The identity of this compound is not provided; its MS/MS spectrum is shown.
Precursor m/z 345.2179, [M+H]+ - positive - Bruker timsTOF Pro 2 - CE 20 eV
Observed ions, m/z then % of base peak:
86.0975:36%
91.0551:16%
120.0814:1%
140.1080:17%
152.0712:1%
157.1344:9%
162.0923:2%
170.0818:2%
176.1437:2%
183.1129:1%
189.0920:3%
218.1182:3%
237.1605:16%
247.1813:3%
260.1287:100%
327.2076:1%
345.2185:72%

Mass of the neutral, [M+H]+ basis: 345.2179 - 1.0073 = 344.2106 Da
Candidate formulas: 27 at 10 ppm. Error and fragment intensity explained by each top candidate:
C13H28N8OS -0.2 ppm, 100%
C20H28N2O3 +1.8 ppm, 100%
C15H29ClN6O +4.3 ppm, 98%
C16H24N8O +9.6 ppm, 99%
Tied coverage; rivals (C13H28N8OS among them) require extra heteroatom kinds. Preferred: C20H28N2O3, +1.8 ppm, RDBE 8.
Reading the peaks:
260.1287 C15H18NO3+, loss of piperidine (C5H11N)
237.1605 C13H21N2O2+, loss of C7H8O
218.1182 C13H16NO2+, loss of C7H13NO
157.1344 C8H17N2O+, loss of C12H12O2
140.1080 C8H14NO+, loss of C12H15NO2
91.0551 C7H7+, loss of C13H22N2O3; benzyl/tropylium
86.0975 C5H12N+, loss of C15H17NO3
Matched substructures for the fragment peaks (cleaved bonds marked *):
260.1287 *C(=O)CCNC(=O)C1CC(OCc2ccccc2)C1
237.1605 *C1CC(C(=O)NCCC(=O)N2CCCCC2)C1
218.1182 *CNC(=O)C1CC(OCc2ccccc2)C1
157.1344 *NCCC(=O)N1CCCCC1
Answer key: 3-(benzyloxy)-N-[3-oxo-3-(piperidin-1-yl)propyl]cyclobutane-1-carboxamide (C20H28N2O3); SMILES O=C(NCCC(=O)N1CCCCC1)C1CC(OCc2ccccc2)C1
